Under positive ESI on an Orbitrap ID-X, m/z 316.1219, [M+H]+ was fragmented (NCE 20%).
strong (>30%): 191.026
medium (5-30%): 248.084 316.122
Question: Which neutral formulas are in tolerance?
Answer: C17H18ClN3O (+2.5 ppm), C7H16ClF2N9O (+3.8 ppm), C11H20ClF2N3O3 (-4.8 ppm); 20 CHNOPSFCl formulas within 5 ppm
Question: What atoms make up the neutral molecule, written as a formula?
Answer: C17H18ClN3O
Question: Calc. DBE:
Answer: 10
Question: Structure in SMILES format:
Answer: N(CCCn1ccnc1)Cc1ccc(-c2cccc(Cl)c2)o1
